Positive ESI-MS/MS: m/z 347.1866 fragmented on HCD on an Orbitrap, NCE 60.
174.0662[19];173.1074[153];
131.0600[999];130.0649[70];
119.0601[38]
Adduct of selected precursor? [M+H]+. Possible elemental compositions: C21H22N4O (-0.1 ppm), C11H20F2N10O (+1.0 ppm), C18H31FOS2 (-2.1 ppm), C20H26O5 (+3.8 ppm); 24 CHNOPSFCl formulas within 5 ppm. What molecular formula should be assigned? C21H22N4O. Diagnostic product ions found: 130.0649 = indolylmethyl (quinolinium). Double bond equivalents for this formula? 13. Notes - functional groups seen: amide, benzene ring, indole, imidazole. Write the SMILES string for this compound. CC(C)n1cnc2cc(CNC(=O)Cc3c[nH]c4ccccc34)ccc21. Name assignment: 2-(1H-INDOL-3-YL)-N-{[1-(PROPAN-2-YL)-1H-1,3-BENZODIAZOL-5-YL]METHYL}ACETAMIDE.
